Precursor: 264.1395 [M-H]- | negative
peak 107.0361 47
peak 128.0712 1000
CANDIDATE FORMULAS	C18H19NO (+0.4 ppm), C10H23N3O3S (+2.9 ppm), C15H20FNO2 (-3.9 ppm), C12H24ClNO3 (+8.7 ppm); 11 CHNOPSFCl formulas within 10 ppm
FORMULA	C15H20FNO2
FRAGMENTS	128.0712 C6H10NO2-, 107.0361 C6H5NO-
SMILES	C(=O)(O)C1CCCCN1CC(C)c1ccc(F)cc1
NAME	1-[2-(4-fluorophenyl)propyl]piperidine-2-carboxylic acid
INSTRUMENT	Bruker timsTOF Pro 2
COLLISION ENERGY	40 eV
CCS	187.2
